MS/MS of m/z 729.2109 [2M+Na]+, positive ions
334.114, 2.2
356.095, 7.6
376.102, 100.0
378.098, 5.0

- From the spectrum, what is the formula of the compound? C17H18ClF2N3O
- MS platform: Bruker timsTOF Pro 2
- Which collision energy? 60 eV
- Collision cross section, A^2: 259.6
